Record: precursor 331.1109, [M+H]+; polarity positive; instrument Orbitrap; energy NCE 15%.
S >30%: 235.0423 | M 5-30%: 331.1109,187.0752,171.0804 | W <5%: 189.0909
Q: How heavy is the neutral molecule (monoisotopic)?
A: 330.1038
Q: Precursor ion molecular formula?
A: C17H19N2O3S+
Q: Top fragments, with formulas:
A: 235.0423 C12H11O3S+, 171.0804 C12H11O+
Q: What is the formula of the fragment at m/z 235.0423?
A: C12H11O3S+
Q: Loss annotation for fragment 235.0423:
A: C5H8N2
Q: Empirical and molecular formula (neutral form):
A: C17H18N2O3S
Q: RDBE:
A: 10
Q: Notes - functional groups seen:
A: benzene ring, imidazole
Q: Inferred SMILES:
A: CCOc1ccc(S(=O)(=O)n2ccnc2CC)c2ccccc12
